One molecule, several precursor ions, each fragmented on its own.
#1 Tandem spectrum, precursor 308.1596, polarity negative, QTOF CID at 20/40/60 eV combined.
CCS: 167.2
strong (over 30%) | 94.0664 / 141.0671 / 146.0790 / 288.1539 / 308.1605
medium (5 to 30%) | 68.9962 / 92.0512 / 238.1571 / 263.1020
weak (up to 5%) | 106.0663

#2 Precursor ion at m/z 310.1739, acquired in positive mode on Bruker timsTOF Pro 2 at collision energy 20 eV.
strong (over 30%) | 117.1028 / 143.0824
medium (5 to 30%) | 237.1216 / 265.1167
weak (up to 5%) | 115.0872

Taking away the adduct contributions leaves 309.1669 from 308.1596 as [M-H]-; 309.1666 from 310.1739 as [M+H]+.
formula: C13H22F3N3O2
fragments: from the [M-H]- precursor, 288.1539 C13H20F2N3O2-; 238.1571 C12H20N3O2-; 146.0790 C7H10F2N-; 141.0671 C6H9N2O2-; 94.0664 C6H8N-
smiles: CC(NC(=O)NC(C1CCCC1)C(F)(F)F)C(=O)N(C)C
